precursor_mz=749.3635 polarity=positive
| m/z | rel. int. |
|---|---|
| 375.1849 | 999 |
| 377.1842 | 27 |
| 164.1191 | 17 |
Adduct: [2M+H]+. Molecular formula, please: C19H26N4O2S. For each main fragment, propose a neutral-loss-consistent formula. 375.1849 C19H27N4O2S+. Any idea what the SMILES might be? CC(NS(=O)(=O)c1ccc2c(c1)CCCC2)c1nnc2n1CCCCC2. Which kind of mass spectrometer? Bruker timsTOF Pro 2. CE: 40 eV. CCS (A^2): 276.7.
